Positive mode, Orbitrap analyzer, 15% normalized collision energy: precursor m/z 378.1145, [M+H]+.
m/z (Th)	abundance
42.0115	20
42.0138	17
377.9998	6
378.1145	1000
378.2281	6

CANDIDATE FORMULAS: C17H20ClN5OS (-1.3 ppm), C17H26Cl2NO2P (-1.6 ppm), C12H23ClF2N3O4P (-2.8 ppm), C14H20F5NO3S (-3.1 ppm); 59 CHNOPSFCl formulas within 5 ppm
FORMULA: C17H20ClN5OS
SMILES: CCC1CN2C=NC(N3CCN(C(=O)c4ccc(Cl)s4)CC3)=CC2=N1
NAME: 1-(5-CHLOROTHIOPHENE-2-CARBONYL)-4-{2-ETHYL-2H,3H-IMIDAZO[1,2-C]PYRIMIDIN-7-YL}PIPERAZINE
